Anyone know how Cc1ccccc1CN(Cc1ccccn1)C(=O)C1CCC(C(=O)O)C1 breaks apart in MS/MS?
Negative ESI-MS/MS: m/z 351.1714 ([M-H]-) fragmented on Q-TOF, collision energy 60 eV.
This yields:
92.051 999 C6H6N-
95.052 77
105.044 55 C6H5N2-
105.071 237 C8H9-
107.060 43 C6H7N2-
133.039 134 C7H5N2O-
201.104 45
203.118 66 C12H15N2O-
CCS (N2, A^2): 190.1
